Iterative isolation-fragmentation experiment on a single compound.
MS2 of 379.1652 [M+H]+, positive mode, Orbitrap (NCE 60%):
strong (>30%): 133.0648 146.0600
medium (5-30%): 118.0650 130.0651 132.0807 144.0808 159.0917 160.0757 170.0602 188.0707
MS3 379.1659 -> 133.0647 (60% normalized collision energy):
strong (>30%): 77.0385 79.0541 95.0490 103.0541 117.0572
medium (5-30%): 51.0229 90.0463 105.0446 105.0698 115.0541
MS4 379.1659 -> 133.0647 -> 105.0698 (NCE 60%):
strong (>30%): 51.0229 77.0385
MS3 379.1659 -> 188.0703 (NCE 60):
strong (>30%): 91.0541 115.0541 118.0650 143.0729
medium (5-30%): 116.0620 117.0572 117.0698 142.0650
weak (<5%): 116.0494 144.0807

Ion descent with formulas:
C22H23N2O4+ -(C13H14N2O3)-> C9H9O+ -(CO)-> C8H9+
C22H23N2O4+ -(C11H13NO2)-> C11H10NO2+
Which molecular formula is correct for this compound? C22H22N2O4. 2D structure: c12ccccc1[nH]cc2CC(NC(=O)CCc1ccc2c(c1)CCO2)C(=O)O.
